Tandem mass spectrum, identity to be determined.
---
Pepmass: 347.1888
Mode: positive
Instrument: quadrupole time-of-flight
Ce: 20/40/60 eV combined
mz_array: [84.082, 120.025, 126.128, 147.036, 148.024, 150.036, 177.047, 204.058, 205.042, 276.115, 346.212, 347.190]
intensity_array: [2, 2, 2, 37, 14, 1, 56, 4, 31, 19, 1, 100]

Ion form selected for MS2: [M+H]+
Monoisotopic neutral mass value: 346.1805
Parent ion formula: C18H24FN4O2+
Main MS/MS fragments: 276.115 C14H15FN3O2+, 205.042 C10H6FN2O2+, 204.058 C10H7FN3O+, 177.047 C9H6FN2O+, 147.036 C8H4FN2+
What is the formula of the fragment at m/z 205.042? C10H6FN2O2+
Based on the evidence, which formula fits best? C18H23FN4O2
What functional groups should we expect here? amide; tertiary amine; benzene ring; pyrrolidine; pyrimidine; aryl fluoride
Best-matching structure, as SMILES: CC(CNC(=O)Cn1cnc2ccc(F)cc2c1=O)CN1CCCC1
